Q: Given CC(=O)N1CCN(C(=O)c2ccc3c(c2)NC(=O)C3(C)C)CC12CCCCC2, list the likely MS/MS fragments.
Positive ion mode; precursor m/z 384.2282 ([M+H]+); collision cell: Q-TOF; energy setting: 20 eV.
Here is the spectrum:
Major, 30-100% at m/z 384.2298 [C22H30N3O3+], 290.1510 [C15H20N3O3+], 188.0714 [C11H10NO2+], 179.1553 [C11H19N2+].
Moderate, 5-30% at m/z 299.1769 [C18H23N2O2+], 85.0769 [C4H9N2+], 272.1402 [C15H18N3O2+].
Minor, 0-5% at m/z 230.1305 [C13H16N3O+], 231.1138 [C13H15N2O2+], 248.1400, 138.1289 [C9H16N+], 86.0609 [C4H8NO+], 325.1920 [C20H25N2O2+], 342.2180 [C20H28N3O2+].
